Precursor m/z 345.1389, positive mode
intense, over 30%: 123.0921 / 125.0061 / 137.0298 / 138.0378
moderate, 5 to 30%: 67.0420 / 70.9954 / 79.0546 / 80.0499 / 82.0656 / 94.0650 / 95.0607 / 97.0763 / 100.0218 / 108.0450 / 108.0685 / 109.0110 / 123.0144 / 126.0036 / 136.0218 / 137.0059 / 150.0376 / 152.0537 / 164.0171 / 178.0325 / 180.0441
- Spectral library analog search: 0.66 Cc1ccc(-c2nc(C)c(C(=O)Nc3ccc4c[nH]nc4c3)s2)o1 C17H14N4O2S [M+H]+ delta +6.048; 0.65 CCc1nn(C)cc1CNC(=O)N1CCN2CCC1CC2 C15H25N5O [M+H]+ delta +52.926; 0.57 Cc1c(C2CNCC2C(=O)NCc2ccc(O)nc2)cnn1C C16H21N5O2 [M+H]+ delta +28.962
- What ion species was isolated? [M+H]+
- Monoisotopic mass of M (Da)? 344.1307
- Possible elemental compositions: C14H27ClFO4P (-1.0 ppm), C17H20N4O2S (+2.7 ppm), C14H24ClF3N2S (+4.5 ppm), C14H18F2N4O4 (+5.8 ppm); 73 CHNOPSFCl formulas within 10 ppm
- Neutral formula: C17H20N4O2S
- Best-matching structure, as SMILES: Cc1ccc(-c2nc(C)c(C(=O)NC(C)c3cnn(C)c3C)s2)o1
- Instrument: Bruker timsTOF Pro 2
- CE: 60 eV
- CCS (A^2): 192.7
